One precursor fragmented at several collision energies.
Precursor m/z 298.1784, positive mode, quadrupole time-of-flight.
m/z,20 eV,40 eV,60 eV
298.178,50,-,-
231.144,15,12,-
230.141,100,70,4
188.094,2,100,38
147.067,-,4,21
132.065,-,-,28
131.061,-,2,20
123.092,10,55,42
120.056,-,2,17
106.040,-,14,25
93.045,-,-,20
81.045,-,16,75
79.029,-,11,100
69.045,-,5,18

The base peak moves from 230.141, C12H16N5+, at the lowest energy to 79.029, C4H3N2+, at the highest.
1. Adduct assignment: [M+H]+
2. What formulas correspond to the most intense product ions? 230.141 C12H16N5+, 188.094 C9H10N5+, 147.067 C7H7N4+, 131.061 C8H7N2+, 123.092 C7H11N2+, 120.056 C6H6N3+, 106.040 C5H4N3+, 93.045 C5H5N2+
3. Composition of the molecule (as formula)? C15H19N7
4. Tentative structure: Cc1ccn(-c2ccc(NCC(C)Cn3cccn3)nn2)n1
5. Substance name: 6-(3-methyl-1H-pyrazol-1-yl)-N-[2-methyl-3-(1H-pyrazol-1-yl)propyl]pyridazin-3-amine
